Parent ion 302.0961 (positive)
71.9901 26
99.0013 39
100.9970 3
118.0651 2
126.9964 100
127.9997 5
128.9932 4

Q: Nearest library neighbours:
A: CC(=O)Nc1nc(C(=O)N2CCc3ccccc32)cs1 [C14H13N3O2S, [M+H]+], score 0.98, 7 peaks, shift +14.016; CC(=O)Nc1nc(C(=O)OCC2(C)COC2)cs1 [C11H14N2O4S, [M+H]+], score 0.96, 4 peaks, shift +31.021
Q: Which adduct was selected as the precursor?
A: [M+H]+
Q: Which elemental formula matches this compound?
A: C15H15N3O2S
Q: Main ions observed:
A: 126.9964 C4H3N2OS+, 99.0013 C3H3N2S+
Q: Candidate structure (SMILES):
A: CC(=O)Nc1nc(C(=O)N2c3ccccc3CC2C)cs1
Q: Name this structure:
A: N-[4-(2-methyl-2,3-dihydro-1H-indole-1-carbonyl)-1,3-thiazol-2-yl]acetamide
Q: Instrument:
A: Bruker timsTOF Pro 2
Q: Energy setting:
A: 60 eV
Q: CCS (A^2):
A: 166.0
